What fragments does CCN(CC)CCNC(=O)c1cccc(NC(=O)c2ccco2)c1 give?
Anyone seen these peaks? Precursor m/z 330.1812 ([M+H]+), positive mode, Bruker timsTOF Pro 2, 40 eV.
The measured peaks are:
1) pic 214.0514 / 100 = C12H8NO3+
2) pic 257.0924 / 99 = C14H13N2O3+
3) pic 213.0663 / 44 = C12H9N2O2+
4) pic 186.0553 / 22 = C11H8NO2+
5) pic 158.0606 / 15 = C10H8NO+
6) pic 130.0657 / 12 = C9H8N+
7) pic 95.0131 / 10 = C5H3O2+
8) pic 145.0400 / 9 = C8H5N2O+
CCS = 185.5
